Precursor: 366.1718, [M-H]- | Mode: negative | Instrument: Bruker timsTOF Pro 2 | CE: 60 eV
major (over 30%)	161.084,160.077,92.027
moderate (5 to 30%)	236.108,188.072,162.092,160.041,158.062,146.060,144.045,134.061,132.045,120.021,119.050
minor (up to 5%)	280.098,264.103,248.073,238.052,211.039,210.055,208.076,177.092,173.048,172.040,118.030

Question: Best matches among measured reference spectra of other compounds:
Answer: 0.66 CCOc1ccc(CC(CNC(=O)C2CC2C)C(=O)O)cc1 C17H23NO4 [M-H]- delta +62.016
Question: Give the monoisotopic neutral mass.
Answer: 367.1784
Question: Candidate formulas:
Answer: C22H25NO4 (+2.0 ppm), C15H30NO7P (+8.4 ppm), C10H22F5N7O2 (+9.7 ppm), C14H26FN3O7 (+9.8 ppm); 53 CHNOPSFCl formulas within 10 ppm
Question: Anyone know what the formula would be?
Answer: C22H25NO4
Question: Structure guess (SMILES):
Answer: CC1CCN(C(=O)c2ccc(OC3CCOCC3)cc2)c2c(O)cccc21
